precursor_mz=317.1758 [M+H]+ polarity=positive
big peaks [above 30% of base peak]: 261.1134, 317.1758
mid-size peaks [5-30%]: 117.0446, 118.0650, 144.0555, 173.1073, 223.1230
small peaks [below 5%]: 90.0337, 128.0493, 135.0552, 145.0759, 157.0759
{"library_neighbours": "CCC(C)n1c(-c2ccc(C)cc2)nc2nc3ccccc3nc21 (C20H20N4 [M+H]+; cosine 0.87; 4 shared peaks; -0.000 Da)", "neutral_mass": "316.1688", "formula": "C20H20N4", "smiles": "CCCCn1c(-c2cccc(C)c2)nc2nc3ccccc3nc21", "instrument": "Orbitrap ID-X, MSn scans merged into one pseudo-MS2", "collision_energy": "merged NCE 20/40/45/60"}
